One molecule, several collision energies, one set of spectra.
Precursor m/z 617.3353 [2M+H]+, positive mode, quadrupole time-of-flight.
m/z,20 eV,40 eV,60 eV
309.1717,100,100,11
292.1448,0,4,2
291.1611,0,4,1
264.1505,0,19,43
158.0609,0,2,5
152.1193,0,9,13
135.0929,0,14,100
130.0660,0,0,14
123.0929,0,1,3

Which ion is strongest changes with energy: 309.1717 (C18H21N4O+) at the low end, 135.0929 (C8H11N2+) at the high end.
Key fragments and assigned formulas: 309.1717 C18H21N4O+, 152.1193 C8H14N3+, 135.0929 C8H11N2+, 130.0660 C9H8N+
So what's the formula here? C18H20N4O
What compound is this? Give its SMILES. O=C(Cc1c[nH]c2ccccc12)NCc1[nH]nc2c1CCCC2
